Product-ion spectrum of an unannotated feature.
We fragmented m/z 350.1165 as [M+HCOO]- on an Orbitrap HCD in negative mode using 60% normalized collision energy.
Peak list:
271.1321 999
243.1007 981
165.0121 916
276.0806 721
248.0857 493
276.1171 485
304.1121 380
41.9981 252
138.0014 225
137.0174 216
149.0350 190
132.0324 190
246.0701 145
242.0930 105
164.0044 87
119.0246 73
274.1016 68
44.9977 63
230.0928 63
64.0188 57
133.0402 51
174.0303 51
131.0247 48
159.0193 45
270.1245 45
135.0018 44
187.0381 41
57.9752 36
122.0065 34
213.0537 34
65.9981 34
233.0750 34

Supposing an [M+HCOO]- ion, M works out to 350.1165 - 44.9982 = 305.1183 Da.
Exam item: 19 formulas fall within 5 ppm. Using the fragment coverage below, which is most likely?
C8H16FN9OS +0.1 ppm, 92%
C8H22ClFN5O2P -0.2 ppm, 64%
C10H20ClN7S -2.1 ppm, 77%
C12H20ClF4NO +4.4 ppm, 69%
C15H19N3O2S -4.9 ppm, 100%
Since C15H19N3O2S explains more fragment intensity than any rival, it was chosen (-4.9 ppm, RDBE 8).
Fragment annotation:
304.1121 C15H18N3O2S-, loss of formic acid from the adduct (CH2O2)
276.1171 C14H18N3OS-, loss of C2H2O3
276.0806 C13H14N3O2S-, loss of C3H6O2
271.1321 C15H17N3O2-, loss of CH3O2S
248.0857 C12H14N3OS-, loss of C4H6O3
165.0121 C7H5N2OS-, loss of C9H15NO3
138.0014 C6H4NOS-, loss of C10H16N2O3
137.0174 C6H5N2S-, loss of C10H15NO4
41.9981 CNO-, loss of C15H20N2O3S; cyanate
Substructures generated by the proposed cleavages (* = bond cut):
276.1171 *CSc1ncc(C(=O)NCC2(CC)CCC2)cc1N*
276.0806 *C1(CNC(=O)c2cnc3c(c2)NC(=O)CS3)CCC1
271.1321 *CC(=O)Nc1cc(C(=O)NCC2(CC)CCC2)cnc1*
165.0121 *c1cnc2c(c1)NC(=O)CS2
The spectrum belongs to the C15H19N3O2S compound CCC1(CNC(=O)c2cnc3c(c2)NC(=O)CS3)CCC1.
